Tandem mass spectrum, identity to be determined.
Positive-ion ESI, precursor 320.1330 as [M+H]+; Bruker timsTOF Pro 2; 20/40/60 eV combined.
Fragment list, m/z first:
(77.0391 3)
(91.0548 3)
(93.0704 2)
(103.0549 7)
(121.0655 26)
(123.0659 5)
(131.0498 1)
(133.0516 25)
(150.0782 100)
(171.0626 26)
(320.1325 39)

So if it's [M+H]+, the molecule itself is 320.1330 - 1.0073 = 319.1257 Da.
Elemental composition C15H15F2N5O (+3.9 ppm, RDBE 10), picked from 39 formulas within 10 ppm.
Observed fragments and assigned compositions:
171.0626 C9H9F2O+, loss of C6H7N5
121.0655 C8H9O+, loss of C7H7F2N5
77.0391 C6H5+, loss of C9H11F2N5O; phenyl
Fragments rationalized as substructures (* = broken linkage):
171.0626 *C(C)c1ccc(OC(F)F)cc1
121.0655 *Oc1ccc(C(*)C)cc1
77.0391 *c1ccc(*)cc1
Answer: N-{1-[4-(difluoromethoxy)phenyl]ethyl}-2-methyl-2H-pyrazolo[3,4-d]pyrimidin-4-amine; C15H15F2N5O; c1cc(C(C)Nc2ncnc3nn(C)cc23)ccc1OC(F)F
